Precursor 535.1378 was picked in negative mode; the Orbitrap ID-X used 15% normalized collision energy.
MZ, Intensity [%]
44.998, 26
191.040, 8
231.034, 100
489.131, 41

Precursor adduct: [M+HCOO]-. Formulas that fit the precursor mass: C25H20F2N6OS (+1.8 ppm), C13H21F3N8O9 (+2.5 ppm), C20H27ClF4O7 (+3.0 ppm), C13H28F5N6O2PS2 (+4.7 ppm); 218 CHNOPSFCl formulas within 5 ppm. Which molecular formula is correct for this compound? C25H20F2N6OS. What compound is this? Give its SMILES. Cn1c(SCC(=O)N2N=C(c3ccc(F)cc3)CC2c2ccc(F)cc2)nnc1-c1ccncc1.
